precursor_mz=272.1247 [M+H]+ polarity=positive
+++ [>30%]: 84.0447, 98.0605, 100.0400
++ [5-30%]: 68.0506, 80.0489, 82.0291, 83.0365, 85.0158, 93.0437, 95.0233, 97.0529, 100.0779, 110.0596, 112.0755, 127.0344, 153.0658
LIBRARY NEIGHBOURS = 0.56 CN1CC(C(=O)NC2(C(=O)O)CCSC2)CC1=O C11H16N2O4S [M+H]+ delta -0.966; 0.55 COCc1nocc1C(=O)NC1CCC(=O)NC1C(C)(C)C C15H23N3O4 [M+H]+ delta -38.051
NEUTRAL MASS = 271.1168
FORMULA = C11H17N3O5
SMILES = COC1CN(C(=O)Cn2nc(C)oc2=O)CC1OC
INSTRUMENT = Bruker timsTOF Pro 2
COLLISION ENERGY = 60 eV
CCS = 157.5
